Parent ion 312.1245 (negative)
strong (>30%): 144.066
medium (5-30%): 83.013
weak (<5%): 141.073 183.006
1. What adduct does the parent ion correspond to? [M-H]-
2. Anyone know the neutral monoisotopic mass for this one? 313.1314
3. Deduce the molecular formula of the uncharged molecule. C18H19NO4
4. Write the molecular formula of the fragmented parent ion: C18H18NO4-
5. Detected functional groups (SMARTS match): carboxylic acid, amide, benzene ring, morpholine
6. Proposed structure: O=C(O)CC1COCCN1C(=O)Cc1ccc2ccccc2c1
7. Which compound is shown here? 2-{4-[2-(naphthalen-2-yl)acetyl]morpholin-3-yl}acetic acid
8. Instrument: Bruker timsTOF Pro 2
9. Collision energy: 40 eV
10. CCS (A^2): 184.6
